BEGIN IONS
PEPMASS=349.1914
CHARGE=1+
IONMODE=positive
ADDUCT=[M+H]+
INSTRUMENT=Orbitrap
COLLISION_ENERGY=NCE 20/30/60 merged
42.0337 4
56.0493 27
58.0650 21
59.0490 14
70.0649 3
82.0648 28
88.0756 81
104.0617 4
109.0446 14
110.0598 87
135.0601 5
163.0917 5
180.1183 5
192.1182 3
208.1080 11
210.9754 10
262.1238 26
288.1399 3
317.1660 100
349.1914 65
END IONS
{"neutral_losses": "CH4O (methanol) to 317.1660", "formula": "C19H25FN2O3", "smiles": "COCCN1CC(C(=O)N2CCCC2Cc2cccc(F)c2)CC1=O"}
